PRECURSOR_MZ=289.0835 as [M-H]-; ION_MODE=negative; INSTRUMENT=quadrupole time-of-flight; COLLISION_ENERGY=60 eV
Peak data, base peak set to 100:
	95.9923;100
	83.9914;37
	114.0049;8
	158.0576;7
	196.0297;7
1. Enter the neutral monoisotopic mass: 290.0901
2. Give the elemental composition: C12H16F2N2O2S
3. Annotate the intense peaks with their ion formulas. 196.0297 C8H8N2O2S-, 83.9914 C3H2NS-
4. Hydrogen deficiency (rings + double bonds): 5
5. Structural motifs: amide; alcohol; thiazole
6. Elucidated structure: O=C(NCc1nc(CO)cs1)C1CCC(F)(F)CC1
